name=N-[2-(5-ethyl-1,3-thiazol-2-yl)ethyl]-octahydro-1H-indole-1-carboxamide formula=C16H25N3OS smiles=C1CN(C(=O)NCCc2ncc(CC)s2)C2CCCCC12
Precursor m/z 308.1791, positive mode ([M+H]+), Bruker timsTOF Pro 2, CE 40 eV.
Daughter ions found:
183.0591 999 (C8H11N2OS+),
140.0532 715 (C7H10NS+),
152.1078 226 (C9H14NO+),
126.1285 194 (C8H16N+),
109.1017 172 (C8H13+),
125.0296 36 (C6H7NS+),
127.0454 34 (C6H9NS+),
87.0270 30,
124.1126 23 (C8H14N+),
81.0709 20 (C6H9+)
